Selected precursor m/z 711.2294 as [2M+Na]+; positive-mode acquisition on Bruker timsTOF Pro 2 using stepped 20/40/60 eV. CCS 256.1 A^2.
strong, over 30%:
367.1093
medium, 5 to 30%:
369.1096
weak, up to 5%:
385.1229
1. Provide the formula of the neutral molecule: C18H20N2O3S
